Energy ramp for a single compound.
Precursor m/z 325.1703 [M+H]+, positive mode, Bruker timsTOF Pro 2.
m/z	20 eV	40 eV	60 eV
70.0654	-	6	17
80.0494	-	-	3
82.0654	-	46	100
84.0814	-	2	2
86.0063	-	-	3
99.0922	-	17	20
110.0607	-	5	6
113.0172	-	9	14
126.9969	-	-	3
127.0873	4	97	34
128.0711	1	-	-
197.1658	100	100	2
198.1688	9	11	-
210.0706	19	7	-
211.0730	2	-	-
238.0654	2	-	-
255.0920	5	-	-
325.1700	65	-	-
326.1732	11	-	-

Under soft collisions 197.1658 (C11H21N2O+) leads; under hard collisions 82.0654 (C5H8N+) leads.
fragments: 210.0706 C9H12N3OS+; 197.1658 C11H21N2O+; 127.0873 C6H11N2O+; 113.0172 C4H5N2S+; 99.0922 C5H11N2+; 82.0654 C5H8N+; 70.0654 C4H8N+
formula: C15H24N4O2S
smiles: CCC(C)(C)NC(=O)CN1CCCC1C(=O)Nc1nccs1
